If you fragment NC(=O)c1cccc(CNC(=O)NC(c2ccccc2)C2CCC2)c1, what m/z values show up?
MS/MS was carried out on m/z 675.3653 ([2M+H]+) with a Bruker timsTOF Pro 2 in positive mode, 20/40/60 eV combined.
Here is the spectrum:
91.055:15 (C7H7+)
134.060:2 (C8H8NO+)
145.102:18 (C11H13+)
177.066:100 (C9H9N2O2+)
194.093:62 (C9H12N3O2+)
321.160:9 (C20H21N2O2+)
338.187:43 (C20H24N3O2+)
